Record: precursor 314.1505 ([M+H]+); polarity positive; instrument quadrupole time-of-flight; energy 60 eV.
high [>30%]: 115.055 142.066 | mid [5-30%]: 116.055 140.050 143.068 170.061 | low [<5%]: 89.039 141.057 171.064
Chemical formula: C17H19N3O3. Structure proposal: c1cc(C(=O)N2CC(OC)CC2C(N)=O)c2nc(C)ccc2c1. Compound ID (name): (2S,4S)-4-methoxy-1-(2-methylquinoline-8-carbonyl)pyrrolidine-2-carboxamide.
